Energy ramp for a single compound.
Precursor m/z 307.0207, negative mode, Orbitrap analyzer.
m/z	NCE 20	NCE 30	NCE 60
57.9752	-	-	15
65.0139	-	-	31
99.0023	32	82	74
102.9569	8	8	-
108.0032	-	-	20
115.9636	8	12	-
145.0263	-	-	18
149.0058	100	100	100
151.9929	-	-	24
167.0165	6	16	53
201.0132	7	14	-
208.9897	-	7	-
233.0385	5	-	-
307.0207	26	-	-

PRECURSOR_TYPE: [M-H]-
Q: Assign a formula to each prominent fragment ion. 167.0165 C8H7O2S-, 151.9929 C7H4O2S-, 149.0058 C8H5OS-, 108.0032 C6H4S-, 99.0023 C3H3N2S-, 57.9752 CNS-
Which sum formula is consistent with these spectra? C13H12N2O3S2
Q: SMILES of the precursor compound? COC(=O)c1ccccc1SCC(=O)Nc1nccs1
